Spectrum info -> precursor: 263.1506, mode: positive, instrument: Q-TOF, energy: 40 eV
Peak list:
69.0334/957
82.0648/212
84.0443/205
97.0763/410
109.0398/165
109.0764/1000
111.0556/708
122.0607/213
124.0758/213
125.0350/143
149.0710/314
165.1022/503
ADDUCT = [M+H]+
NEUTRAL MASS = 262.1430
FRAGMENTS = 165.1022 C9H13N2O+; 111.0556 C5H7N2O+; 109.0764 C6H9N2+; 97.0763 C5H9N2+; 69.0334 C4H5O+
FORMULA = C13H18N4O2
RDBE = 7
SMILES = Cc1cc(C)n(CC(C)C(=O)Nc2cc(C)on2)n1
